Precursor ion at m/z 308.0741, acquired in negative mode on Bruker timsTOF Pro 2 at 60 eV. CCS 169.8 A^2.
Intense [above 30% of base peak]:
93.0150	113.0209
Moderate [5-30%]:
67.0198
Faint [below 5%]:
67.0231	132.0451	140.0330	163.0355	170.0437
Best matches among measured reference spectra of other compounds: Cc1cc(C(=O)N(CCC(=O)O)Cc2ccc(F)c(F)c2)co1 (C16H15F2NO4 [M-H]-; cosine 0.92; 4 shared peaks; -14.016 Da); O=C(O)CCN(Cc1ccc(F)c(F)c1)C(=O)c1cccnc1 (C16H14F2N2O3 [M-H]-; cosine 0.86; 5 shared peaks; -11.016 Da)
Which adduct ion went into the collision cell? [M-H]-
Molecular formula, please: C15H13F2NO4
Precursor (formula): C15H12F2NO4-
Which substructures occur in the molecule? carboxylic acid, amide, benzene ring, furan, aryl fluoride
Compound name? 3-{N-[(3,4-difluorophenyl)methyl]-1-(furan-3-yl)formamido}propanoic acid
Report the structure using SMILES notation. O=C(O)CCN(Cc1ccc(F)c(F)c1)C(=O)c1ccoc1
